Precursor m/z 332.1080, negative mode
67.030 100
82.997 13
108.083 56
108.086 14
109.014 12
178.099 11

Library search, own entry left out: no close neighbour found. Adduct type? [M-H]-. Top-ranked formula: C16H19N3O3S. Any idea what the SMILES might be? c1(C(CC(=O)O)NC(=O)c2ccnn2C2CCCC2)cccs1. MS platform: Bruker timsTOF Pro 2. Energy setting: 60 eV. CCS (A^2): 182.6.
